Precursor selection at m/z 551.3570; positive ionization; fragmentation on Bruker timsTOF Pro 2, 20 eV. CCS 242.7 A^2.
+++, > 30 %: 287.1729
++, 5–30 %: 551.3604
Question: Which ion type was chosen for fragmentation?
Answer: [2M+Na]+
Question: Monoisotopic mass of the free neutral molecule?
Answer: 264.1838
Question: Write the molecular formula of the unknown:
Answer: C15H24N2O2
Question: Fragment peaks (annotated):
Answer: 287.1729 C15H24N2NaO2+
